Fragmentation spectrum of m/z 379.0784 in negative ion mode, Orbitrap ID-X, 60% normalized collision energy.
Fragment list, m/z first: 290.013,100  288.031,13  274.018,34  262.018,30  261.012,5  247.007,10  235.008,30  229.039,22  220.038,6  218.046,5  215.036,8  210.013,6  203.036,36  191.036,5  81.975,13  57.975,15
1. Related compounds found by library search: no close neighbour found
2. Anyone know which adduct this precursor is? [M-H]-
3. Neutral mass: 380.0856
4. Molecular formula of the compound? C18H13FN6OS
5. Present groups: nitrile, benzene ring, morpholine, thiophene, aryl fluoride
6. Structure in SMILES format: N#Cc1ccc(-c2c(-c3ncn[nH]3)sc(N3CCOCC3)c2C#N)c(F)c1
